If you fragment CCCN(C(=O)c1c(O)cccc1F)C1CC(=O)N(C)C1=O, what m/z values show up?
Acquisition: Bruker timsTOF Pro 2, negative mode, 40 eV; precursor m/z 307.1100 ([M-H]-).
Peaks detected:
91.018 214 C6H3O-
111.025 999
160.042 54
196.080 118 C10H11FNO2-
196.097 21
Ion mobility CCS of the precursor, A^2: 244.0
